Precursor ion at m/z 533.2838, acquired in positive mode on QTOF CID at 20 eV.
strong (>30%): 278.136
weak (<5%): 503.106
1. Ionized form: [2M+Na]+
2. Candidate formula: C13H21NO4
